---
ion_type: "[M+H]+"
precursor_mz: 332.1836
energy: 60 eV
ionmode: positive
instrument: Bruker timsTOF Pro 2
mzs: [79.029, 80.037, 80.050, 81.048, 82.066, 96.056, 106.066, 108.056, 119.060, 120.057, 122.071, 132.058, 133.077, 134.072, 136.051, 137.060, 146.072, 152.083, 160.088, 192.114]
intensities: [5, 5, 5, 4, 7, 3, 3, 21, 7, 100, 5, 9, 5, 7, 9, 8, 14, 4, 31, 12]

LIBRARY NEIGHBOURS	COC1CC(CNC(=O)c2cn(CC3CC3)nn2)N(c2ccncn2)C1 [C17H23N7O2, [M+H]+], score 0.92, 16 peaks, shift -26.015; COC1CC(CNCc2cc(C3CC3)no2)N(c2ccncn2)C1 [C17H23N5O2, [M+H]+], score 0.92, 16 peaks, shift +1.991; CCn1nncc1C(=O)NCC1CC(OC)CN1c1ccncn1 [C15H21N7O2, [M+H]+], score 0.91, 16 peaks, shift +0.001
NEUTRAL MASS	331.1757
FORMULA	C15H21N7O2
GROUPS	amide, methoxy, pyrrolidine, pyrimidine
SMILES	CCn1cc(C(=O)NCC2CC(OC)CN2c2ccncn2)nn1
